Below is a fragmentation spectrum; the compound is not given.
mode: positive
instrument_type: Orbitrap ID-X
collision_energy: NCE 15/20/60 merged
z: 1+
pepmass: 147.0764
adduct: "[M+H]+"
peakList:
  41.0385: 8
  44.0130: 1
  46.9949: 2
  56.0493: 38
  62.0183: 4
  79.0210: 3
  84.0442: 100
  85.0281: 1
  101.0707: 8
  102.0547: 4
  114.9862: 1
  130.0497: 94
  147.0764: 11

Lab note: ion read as [M+H]+, so M = 147.0764 - 1.0073 = 146.0691 Da.
No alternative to C5H10N2O3 lies within 5 ppm; its error is -0.1 ppm and RDBE is 2.
The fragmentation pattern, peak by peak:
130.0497 C5H8NO3+, loss of ammonia (H3N)
102.0547 C4H8NO2+, loss of formamide (or NH3 + CO) (CH3NO)
101.0707 C4H9N2O+, loss of formic acid (or H2O + CO) (CH2O2)
84.0442 C4H6NO+, loss of CH5NO2
56.0493 C3H6N+, loss of C2H5NO3
41.0385 C3H5+, loss of C2H6N2O3
Explained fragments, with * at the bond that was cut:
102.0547 *CCC(N)C(=O)O
101.0707 *C(N)CCC(N)=O
56.0493 *CCC(*)N
Thus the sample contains D-glutamine (C5H10N2O3), drawn as NC(=O)CCC(N)C(=O)O.
NPClassifier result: Amino acids and Peptides > Small peptides
Has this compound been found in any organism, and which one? Caenorhabditis elegans, Homo sapiens, Solanum lycopersicum and others
